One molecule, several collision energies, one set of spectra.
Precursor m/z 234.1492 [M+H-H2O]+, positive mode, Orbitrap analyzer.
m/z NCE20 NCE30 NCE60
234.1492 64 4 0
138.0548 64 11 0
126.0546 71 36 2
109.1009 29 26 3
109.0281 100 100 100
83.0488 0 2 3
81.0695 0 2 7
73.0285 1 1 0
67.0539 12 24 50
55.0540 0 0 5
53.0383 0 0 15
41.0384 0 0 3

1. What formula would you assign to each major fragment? 138.0548 C7H8NO2+; 126.0546 C6H8NO2+; 109.1009 C8H13+; 109.0281 C6H5O2+; 67.0539 C5H7+; 53.0383 C4H5+
2. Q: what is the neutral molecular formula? C14H21NO3
3. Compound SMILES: Cc1ccc(C(=O)NCC2(O)CCCCCC2)o1
